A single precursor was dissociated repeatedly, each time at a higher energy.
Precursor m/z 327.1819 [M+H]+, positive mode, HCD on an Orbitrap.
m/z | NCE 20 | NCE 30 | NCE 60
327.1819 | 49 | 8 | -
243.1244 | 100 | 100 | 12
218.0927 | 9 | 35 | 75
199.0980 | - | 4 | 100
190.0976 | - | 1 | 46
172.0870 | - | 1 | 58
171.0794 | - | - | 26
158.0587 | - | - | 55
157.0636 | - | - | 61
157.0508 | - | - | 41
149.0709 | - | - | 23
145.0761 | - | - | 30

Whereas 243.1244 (C13H15N4O+) is the most intense fragment under gentle conditions, 199.0980 (C11H11N4+) prevails under harsh ones.
What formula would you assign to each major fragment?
243.1244 C13H15N4O+, 199.0980 C11H11N4+, 172.0870 C10H10N3+, 158.0587 C8H6N4+, 157.0636 C9H7N3+, 157.0508 C8H5N4+
Determine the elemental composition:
C18H22N4O2
Molecular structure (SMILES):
C1CCC12COCCN2C(=O)c1ccnc2nc(CC3CC3)[nH]c12
